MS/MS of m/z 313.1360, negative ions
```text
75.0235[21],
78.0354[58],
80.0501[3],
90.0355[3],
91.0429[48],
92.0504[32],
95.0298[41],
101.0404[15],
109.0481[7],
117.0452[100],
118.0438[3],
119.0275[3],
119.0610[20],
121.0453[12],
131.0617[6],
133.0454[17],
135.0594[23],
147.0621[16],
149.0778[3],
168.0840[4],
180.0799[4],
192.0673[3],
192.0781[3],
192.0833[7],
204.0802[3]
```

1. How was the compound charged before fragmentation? [M-H]-
2. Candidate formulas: C18H19FN2O2 (+0.7 ppm), C15H20F2N2O3 (-2.9 ppm), C11H16F2N8O (+5.6 ppm), C10H18N8O4 (-5.8 ppm); 39 CHNOPSFCl formulas within 10 ppm
3. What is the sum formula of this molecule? C18H19FN2O2
4. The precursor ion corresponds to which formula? C18H18FN2O2-
5. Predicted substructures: carboxylic acid; tertiary amine; benzene ring; pyridine; piperidine; aryl fluoride
6. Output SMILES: c1ncc(CN2CCC(c3cccc(F)c3)CC2)cc1C(=O)O
7. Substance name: 5-{[4-(3-fluorophenyl)piperidin-1-yl]methyl}pyridine-3-carboxylic acid
8. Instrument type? Bruker timsTOF Pro 2
9. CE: 60 eV
10. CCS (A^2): 189.6
